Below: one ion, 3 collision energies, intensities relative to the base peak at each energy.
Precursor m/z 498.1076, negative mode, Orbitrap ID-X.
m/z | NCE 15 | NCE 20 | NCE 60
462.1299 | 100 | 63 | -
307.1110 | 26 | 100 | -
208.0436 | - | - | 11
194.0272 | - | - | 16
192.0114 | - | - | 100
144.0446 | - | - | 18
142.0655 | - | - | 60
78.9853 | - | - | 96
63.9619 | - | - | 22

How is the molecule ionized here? [M+Cl]-. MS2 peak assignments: 462.1299 C22H22F2N3O4S-, 208.0436 C10H10NO2S-, 78.9853 CH3O2S-, 63.9619 O2S-. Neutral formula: C22H23F2N3O4S. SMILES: CCN(CC)C(=O)Cn1cc(S(=O)(=O)CC(=O)Nc2ccc(F)cc2F)c2ccccc21.
